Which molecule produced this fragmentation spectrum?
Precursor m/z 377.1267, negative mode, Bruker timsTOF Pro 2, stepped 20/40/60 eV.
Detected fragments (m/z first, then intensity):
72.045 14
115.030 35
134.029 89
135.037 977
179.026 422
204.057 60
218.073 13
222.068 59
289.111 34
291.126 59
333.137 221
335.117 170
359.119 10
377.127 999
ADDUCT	[M-H]-
FORMULA	C17H19FN4O5
SMILES	CC(=O)N(CC(=O)O)CC1CN(C(=O)c2cc(F)cc3[nH]cnc23)CCO1
